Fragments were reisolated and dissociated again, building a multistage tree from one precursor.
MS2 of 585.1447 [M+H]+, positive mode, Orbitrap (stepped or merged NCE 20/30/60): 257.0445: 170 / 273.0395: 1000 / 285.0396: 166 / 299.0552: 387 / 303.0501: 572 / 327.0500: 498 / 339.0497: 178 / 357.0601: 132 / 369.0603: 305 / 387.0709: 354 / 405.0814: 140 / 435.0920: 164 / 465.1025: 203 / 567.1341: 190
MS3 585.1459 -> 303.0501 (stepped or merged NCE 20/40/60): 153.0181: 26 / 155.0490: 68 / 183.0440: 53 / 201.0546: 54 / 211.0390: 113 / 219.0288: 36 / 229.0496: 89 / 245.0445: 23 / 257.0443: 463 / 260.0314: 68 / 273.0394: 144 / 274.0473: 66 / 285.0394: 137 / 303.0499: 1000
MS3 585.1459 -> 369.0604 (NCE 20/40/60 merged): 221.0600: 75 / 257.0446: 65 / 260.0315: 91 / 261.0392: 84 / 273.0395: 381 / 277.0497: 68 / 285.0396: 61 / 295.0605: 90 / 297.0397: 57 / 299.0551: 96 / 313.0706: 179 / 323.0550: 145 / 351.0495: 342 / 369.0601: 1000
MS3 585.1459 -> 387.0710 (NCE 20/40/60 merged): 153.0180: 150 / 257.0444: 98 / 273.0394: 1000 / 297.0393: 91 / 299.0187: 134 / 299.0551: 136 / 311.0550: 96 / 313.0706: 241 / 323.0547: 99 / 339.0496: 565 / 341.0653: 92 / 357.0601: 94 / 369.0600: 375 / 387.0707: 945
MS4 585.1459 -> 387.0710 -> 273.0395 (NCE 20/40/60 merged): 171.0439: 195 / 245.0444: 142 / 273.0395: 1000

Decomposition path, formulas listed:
C25H29O16+ -(C10H18O9)-> C15H11O7+
C25H29O16+ -(C6H16O8)-> C19H13O8+
C25H29O16+ -(C6H14O7)-> C19H15O9+ -(C5H6O3)-> C14H9O6+
FORMULA	C25H28O16
SMILES	O=c1c2cc(OC3OC(CO)C(O)C(O)C3O)c(O)cc2oc2cc(O)c(C3OC(CO)C(O)C(O)C3O)c(O)c12
NAME	Neomangiferin
